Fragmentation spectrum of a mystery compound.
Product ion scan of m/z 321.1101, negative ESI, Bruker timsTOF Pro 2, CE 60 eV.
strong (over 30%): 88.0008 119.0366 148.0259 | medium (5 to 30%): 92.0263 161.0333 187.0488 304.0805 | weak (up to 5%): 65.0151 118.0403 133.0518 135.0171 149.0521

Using [M-H]-, the arithmetic 321.1101 + 1.0073 gives 322.1174 Da for M.
The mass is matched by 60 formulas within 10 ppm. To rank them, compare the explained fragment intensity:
C13H18ClF3N4 +0.5 ppm, 100%
C11H14F4N6O +2.7 ppm, 100%
C14H13F3N6 +6.2 ppm, 100%
C13H20F2N2O3S +3.4 ppm, 99%
C11H17F3N6S -4.3 ppm, 98%
Tie-break: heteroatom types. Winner C14H13F3N6 (+6.2 ppm, RDBE 10); runner-up C13H18ClF3N4 needs more element kinds.
Key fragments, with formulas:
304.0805 C14H9F3N5-, loss of ammonia (H3N)
187.0488 C8H6F3N2-, loss of C6H6N4
161.0333 C6H4F3N2-, loss of C8H8N4
148.0259 C5H3F3N2-, loss of C9H9N4
119.0366 C5H3N4-, loss of C9H9F3N2
92.0263 C4H2N3-, loss of C10H10F3N3
65.0151 C3HN2-, loss of C11H11F3N4
Thus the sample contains 3-{3-[5-(trifluoromethyl)-1H-imidazol-2-yl]piperidin-1-yl}pyrazine-2-carbonitrile (C14H13F3N6), drawn as N#Cc1nccnc1N1CCCC(c2ncc(C(F)(F)F)[nH]2)C1.
Be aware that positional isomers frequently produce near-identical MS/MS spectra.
